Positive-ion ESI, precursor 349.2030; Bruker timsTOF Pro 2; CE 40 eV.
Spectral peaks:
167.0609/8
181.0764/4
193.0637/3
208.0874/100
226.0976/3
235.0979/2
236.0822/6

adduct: [M+H]+
formula: C21H24N4O
smiles: Cc1nn(-c2ccccc2)c2nc(C(=O)N3C(C)CCCC3C)ccc12
